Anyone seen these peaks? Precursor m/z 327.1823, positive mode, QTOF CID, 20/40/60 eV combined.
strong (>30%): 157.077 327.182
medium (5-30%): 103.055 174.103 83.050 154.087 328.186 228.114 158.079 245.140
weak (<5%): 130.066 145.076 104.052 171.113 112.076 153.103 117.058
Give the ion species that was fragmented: [M+H]+
MolecularFormula: C18H22N4O2
Structural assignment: CC1CC1C(=O)NCCC(=O)NCc1ncc(-c2ccccc2)[nH]1
